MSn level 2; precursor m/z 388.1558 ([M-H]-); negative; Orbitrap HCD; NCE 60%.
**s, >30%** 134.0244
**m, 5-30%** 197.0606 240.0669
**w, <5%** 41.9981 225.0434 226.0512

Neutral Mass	389.1627
Candidate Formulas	C17H23N7O2S (-0.8 ppm), C24H23NO4 (+0.9 ppm), C16H24F5NO4 (+1.4 ppm), C19H23F4NO3 (+4.3 ppm), C17H25F6NS (+4.8 ppm); 48 CHNOPSFCl formulas within 5 ppm
Formula	C24H23NO4
Fragments	240.0669 C14H10NO3-; 226.0512 C13H8NO3-; 225.0434 C13H7NO3-; 197.0606 C13H9O2-; 134.0244 C7H4NO2-
Diagnostic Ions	41.9981 = cyanate
Smiles	CCC(Oc1cccc(NC(=O)c2cccc(OC)c2)c1)C(=O)c1ccccc1
